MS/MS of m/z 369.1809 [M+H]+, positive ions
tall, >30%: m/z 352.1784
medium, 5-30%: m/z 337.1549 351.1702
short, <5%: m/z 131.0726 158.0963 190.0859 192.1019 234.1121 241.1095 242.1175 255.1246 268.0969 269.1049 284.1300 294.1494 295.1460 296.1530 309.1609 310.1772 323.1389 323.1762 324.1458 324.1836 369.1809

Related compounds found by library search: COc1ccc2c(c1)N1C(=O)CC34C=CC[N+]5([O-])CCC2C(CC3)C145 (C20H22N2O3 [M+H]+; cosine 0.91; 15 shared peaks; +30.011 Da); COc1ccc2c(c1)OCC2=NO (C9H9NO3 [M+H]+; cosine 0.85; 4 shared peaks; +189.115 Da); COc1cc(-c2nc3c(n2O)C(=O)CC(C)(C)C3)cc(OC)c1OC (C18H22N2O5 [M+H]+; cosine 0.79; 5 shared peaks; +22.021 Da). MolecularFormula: C21H24N2O4. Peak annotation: 352.1784 C21H24N2O3+, 351.1702 C21H23N2O3+, 337.1549 C20H21N2O3+, 324.1836 C20H24N2O2+, 309.1609 C19H21N2O2+, 294.1494 C19H20NO2+, 242.1175 C15H16NO2+. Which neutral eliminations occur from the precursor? H2O (water) to 351.1702; CH4O (methanol) to 337.1549. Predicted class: Organoheterocyclic compounds > Quinolines and derivatives > Hydroquinolines. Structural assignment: COc1cc2c(cc1OC)N1C(=O)CC34C=CC[N+]5([O-])CCC2C(CC3)C145. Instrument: Orbitrap ID-X. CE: 45% (normalized).
